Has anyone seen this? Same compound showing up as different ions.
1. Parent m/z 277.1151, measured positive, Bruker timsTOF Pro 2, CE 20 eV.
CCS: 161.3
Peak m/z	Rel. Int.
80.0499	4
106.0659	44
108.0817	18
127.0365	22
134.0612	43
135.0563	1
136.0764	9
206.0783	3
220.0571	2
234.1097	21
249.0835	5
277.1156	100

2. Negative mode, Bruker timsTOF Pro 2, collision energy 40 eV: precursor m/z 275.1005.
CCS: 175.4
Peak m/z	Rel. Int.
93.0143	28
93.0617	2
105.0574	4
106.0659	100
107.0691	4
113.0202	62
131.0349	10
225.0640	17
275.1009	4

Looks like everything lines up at 276.1078 from 277.1151 as [M+H]+, 276.1078 from 275.1005 as [M-H]- neutral.
- Formula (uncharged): C15H14F2N2O
- For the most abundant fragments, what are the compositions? from the [M-H]- precursor, 113.0202 C6H3F2-, 106.0659 C7H8N-, 105.0574 C7H7N-, 93.0143 C6H2F-
- 2D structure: O=C(NCc1cc(F)cc(F)c1)c1[nH]ccc1C1CC1
